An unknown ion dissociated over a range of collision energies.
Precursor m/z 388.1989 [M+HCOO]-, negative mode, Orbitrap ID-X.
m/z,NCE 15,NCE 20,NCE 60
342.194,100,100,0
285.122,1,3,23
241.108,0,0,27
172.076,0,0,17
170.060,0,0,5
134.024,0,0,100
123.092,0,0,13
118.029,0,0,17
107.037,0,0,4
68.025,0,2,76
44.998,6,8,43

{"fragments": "342.194 C18H24N5O2-; 241.108 C13H13N4O-; 118.029 C7H4NO-; 68.025 C2H2N3-", "formula": "C18H25N5O2", "smiles": "CCCCOc1ccc(NC(=O)N2CCC(n3ccnn3)CC2)cc1"}
